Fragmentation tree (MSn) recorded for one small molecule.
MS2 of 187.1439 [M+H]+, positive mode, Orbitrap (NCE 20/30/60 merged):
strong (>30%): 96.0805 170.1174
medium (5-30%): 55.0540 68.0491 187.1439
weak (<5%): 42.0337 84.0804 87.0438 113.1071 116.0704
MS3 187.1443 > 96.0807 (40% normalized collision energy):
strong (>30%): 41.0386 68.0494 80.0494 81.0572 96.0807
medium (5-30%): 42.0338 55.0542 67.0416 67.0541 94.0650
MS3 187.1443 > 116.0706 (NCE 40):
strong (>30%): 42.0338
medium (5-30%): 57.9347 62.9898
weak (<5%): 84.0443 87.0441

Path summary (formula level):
C9H19N2O2+ -(C3H9NO2)-> C6H10N+
C9H19N2O2+ -(C4H9N)-> C5H10NO2+
formula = C9H18N2O2
smiles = COC(=O)CCN1CCCC(N)C1
